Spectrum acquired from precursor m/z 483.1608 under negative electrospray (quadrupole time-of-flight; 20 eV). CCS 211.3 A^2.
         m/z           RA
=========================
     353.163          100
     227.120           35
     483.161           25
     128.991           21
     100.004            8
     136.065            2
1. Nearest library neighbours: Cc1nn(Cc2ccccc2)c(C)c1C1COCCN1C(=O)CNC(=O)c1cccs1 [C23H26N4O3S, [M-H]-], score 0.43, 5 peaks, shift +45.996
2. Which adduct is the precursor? [M-H]-
3. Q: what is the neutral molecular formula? C25H26ClFN4O3
4. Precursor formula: C25H25ClFN4O3-
5. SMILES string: Cc1nn(Cc2ccccc2)c(C)c1C1COCCN1C(=O)CNC(=O)c1c(F)cccc1Cl
6. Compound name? N-{2-[3-(1-benzyl-3,5-dimethyl-1H-pyrazol-4-yl)morpholin-4-yl]-2-oxoethyl}-2-chloro-6-fluorobenzamide
